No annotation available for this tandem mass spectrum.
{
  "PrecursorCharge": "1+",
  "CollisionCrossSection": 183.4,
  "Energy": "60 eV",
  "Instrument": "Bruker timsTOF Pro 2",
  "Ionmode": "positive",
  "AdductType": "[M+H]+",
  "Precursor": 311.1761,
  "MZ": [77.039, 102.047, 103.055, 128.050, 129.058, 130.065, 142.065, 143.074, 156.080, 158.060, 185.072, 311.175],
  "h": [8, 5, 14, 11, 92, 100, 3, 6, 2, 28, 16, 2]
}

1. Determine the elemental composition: C19H22N2O2
2. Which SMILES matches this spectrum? O=C(c1ccc2ncccc2c1)N1CCOC2(CCCCC2)C1
